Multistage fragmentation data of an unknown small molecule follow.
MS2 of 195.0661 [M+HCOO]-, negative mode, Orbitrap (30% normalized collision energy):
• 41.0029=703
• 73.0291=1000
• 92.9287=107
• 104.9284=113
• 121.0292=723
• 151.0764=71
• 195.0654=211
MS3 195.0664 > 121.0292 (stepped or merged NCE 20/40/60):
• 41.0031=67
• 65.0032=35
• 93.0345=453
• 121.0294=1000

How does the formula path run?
C10H11O4- -(C3H6O2)-> C7H5O2-
Q: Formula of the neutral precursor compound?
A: C9H10O2
Q: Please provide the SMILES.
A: C=CCc1ccc(O)c(O)c1
Q: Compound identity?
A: 4-Allylpyrocatechol
